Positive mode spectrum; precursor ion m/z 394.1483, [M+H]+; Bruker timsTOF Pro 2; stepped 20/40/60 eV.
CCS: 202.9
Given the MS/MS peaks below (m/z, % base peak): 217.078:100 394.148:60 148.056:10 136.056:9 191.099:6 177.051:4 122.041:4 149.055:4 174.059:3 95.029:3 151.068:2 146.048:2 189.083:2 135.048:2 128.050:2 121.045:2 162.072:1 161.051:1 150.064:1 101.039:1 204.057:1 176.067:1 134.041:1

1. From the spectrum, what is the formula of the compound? C21H17F2N5O
2. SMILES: Cc1nn(-c2ccc(F)cc2)c(C)c1C(=O)Nc1cnn(-c2ccccc2F)c1
